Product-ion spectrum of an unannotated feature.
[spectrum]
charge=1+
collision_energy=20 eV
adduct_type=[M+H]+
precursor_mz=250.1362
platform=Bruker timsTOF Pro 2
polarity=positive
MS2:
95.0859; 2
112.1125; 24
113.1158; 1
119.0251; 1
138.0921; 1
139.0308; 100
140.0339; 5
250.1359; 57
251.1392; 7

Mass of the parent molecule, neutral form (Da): 249.1277. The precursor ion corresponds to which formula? C13H17FN3O+. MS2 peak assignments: 139.0308 C6H4FN2O+, 112.1125 C7H14N+. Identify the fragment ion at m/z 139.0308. C6H4FN2O+. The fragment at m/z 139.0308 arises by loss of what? C7H13N. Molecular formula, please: C13H16FN3O. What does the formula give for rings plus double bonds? 7. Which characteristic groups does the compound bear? urea; pyridine; pyrrolidine; aryl fluoride. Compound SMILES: O=C(Nc1ccc(F)nc1)N1CCC2(CCC2)C1.
